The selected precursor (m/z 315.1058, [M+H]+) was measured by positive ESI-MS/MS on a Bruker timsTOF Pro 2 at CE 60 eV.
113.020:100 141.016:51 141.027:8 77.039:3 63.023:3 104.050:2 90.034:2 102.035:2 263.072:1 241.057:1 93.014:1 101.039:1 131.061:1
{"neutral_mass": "314.0979", "formula": "C16H12F2N4O", "fragments": "141.016 C7H3F2O+; 113.020 C6H3F2+", "rdbe": "12", "groups": "amide; benzene ring; aryl fluoride", "name": "2,5-difluoro-N-[2-(4-methyl-4H-1,2,4-triazol-3-yl)phenyl]benzamide", "smiles": "Cn1cnnc1-c1ccccc1NC(=O)c1cc(F)ccc1F"}
